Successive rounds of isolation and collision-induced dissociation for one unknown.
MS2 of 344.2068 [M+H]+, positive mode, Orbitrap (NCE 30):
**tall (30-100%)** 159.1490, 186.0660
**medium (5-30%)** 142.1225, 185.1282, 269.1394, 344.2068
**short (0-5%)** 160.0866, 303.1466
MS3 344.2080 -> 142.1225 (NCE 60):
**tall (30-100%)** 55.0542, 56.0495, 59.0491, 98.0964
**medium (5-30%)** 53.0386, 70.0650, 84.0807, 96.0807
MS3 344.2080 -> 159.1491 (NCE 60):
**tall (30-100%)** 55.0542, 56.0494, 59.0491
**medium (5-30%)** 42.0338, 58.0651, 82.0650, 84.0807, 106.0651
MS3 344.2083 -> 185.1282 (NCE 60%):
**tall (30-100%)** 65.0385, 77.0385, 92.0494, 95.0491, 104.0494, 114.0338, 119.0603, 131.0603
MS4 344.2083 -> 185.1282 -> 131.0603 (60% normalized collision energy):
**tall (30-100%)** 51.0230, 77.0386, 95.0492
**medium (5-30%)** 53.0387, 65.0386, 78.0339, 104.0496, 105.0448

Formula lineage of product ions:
C18H26N5O2+ -(C10H10N4O)-> C8H16NO+
C18H26N5O2+ -(C10H7N3O)-> C8H19N2O+
C18H26N5O2+ -(C9H9N3)-> C9H17N2O2+ -(CH10O2)-> C8H7N2+
1. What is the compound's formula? C18H25N5O2
2. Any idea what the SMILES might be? COCCN1CCC(NC(=O)c2cnn(-c3ccccc3)c2N)CC1
